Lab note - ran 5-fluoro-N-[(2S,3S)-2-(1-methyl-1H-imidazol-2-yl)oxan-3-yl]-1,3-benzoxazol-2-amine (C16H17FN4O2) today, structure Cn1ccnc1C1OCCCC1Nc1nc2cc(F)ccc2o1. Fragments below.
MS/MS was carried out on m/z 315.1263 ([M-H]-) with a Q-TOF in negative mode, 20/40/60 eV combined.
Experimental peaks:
65.013	2	C3HN2-
133.076	2	C8H9N2-
150.023	91
151.032	48	C7H4FN2O-
315.129	100	C16H16FN4O2-
CCS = 174.2
